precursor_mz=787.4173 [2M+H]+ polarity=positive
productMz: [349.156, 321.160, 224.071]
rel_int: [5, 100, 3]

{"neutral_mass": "393.2052", "formula": "C23H27N3O3", "fragments": "349.156 C21H21N2O3+, 321.160 C20H21N2O2+, 224.071 C14H10NO2+", "groups": "amide; benzene ring; pyridine", "smiles": "CN(C)C(=O)C1(NC(=O)c2cncc(-c3ccc4c(c3)CCO4)c2)CCCCC1", "instrument": "Bruker timsTOF Pro 2", "collision_energy": "60 eV", "ccs": "288.3"}
